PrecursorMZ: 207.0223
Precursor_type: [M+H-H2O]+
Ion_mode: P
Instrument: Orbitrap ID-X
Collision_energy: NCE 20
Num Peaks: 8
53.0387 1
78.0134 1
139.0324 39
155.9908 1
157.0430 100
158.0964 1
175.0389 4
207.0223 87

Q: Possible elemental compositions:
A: C9H8N2O3S (+0.1 ppm), C8H10ClFO4 (+1.9 ppm), C6H6F2N2O5 (+5.0 ppm), C6H9FN2O4S (-5.0 ppm); 10 CHNOPSFCl formulas within 5 ppm
Q: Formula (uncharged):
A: C9H8N2O3S
Q: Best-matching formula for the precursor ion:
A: C9H7N2O2S+
Q: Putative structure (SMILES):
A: Cc1sc2ncc(C(=O)O)c(=O)n2c1C
